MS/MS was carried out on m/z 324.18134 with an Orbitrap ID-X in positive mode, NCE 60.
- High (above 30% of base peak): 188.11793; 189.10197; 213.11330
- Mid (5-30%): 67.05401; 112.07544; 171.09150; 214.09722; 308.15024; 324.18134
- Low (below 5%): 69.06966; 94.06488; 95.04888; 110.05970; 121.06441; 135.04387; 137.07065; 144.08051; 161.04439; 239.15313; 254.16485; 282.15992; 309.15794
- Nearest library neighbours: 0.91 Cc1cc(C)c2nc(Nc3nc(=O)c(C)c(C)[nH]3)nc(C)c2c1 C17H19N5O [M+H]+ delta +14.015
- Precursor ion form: [M+H]+
- What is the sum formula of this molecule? C18H21N5O
- Propose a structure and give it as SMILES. N(c1nc(C)c2cc(C)c(C)cc2n1)c1nc(=O)cc(C(C)C)[nH]1
